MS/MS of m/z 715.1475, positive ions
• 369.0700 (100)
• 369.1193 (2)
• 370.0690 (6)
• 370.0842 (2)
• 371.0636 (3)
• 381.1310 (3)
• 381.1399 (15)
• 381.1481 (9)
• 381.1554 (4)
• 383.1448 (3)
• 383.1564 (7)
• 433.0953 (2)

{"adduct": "[2M+Na]+", "formula": "C17H15FN2O3S", "rdbe": "11", "instrument": "Bruker timsTOF Pro 2", "collision_energy": "20/40/60 eV combined", "ccs": "245.3"}
